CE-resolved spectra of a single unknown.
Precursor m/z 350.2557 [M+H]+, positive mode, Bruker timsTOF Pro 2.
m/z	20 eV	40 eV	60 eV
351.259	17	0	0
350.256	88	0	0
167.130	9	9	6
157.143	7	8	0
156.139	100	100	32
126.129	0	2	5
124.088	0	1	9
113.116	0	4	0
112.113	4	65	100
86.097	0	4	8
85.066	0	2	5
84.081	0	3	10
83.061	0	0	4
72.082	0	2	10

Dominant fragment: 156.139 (C9H18NO+) at low energy, 112.113 (C7H14N+) at high energy.
Which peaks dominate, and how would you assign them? 156.139 C9H18NO+, 112.113 C7H14N+, 84.081 C5H10N+
MolecularFormula: C18H31N5O2
In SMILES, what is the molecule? CC(C)C(NC1CCOCC1)C(=O)N1CCN(c2cnn(C)c2)CC1
